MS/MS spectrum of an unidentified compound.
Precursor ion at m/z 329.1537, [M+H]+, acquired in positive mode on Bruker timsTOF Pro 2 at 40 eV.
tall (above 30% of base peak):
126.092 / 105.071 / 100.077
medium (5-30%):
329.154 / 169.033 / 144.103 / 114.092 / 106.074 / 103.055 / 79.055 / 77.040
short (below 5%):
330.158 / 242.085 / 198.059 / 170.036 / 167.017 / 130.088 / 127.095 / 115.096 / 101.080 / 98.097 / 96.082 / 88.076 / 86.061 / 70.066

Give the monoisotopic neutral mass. 328.1457. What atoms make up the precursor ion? C15H25N2O4S+. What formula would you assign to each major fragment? 169.033 C8H9O2S+, 126.092 C7H12NO+, 114.092 C6H12NO+, 105.071 C8H9+, 100.077 C5H10NO+. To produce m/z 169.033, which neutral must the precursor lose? C7H16N2O2. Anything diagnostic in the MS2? 100.077 = methylene-morpholinium, 77.040 = phenyl. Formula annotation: C15H24N2O4S. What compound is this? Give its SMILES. CCc1ccccc1S(=O)(=O)NCC(O)CN1CCOCC1.
